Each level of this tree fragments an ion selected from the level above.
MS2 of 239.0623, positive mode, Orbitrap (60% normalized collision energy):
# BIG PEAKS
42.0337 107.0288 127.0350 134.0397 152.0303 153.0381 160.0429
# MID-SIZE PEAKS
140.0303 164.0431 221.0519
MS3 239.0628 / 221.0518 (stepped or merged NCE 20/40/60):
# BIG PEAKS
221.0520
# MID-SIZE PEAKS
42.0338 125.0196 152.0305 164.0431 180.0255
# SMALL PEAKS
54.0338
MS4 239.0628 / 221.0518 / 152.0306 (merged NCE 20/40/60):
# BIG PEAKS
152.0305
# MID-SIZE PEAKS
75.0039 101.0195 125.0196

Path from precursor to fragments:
C11H9F2N2O2+, minus H2O gives C11H7F2N2O+
Adduct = [M+H]+
Formula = C11H8F2N2O2
Smiles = c1(F)cc(F)ccc1-c1nn(C)cc1C(=O)O
